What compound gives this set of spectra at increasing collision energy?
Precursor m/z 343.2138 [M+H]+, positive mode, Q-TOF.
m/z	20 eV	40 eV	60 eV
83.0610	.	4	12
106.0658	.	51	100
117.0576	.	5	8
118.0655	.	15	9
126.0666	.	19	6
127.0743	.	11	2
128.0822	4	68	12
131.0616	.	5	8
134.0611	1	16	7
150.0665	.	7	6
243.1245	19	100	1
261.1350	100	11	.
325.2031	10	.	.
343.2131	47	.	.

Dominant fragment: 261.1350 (C13H17N4O2+) at low energy, 106.0658 (C7H8N+) at high energy.
{"formula": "C19H26N4O2", "smiles": "Cc1c(NC(=O)CCc2ccncc2)c(=O)n(C2CCCCC2)n1C"}
